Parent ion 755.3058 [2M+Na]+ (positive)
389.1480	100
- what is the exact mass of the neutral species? 366.1580
- Molecular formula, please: C21H22N2O4
- Give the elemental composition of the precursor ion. C42H44N4NaO8+
- Which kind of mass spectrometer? Bruker timsTOF Pro 2
- Which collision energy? 40 eV
- Collision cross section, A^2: 266.0
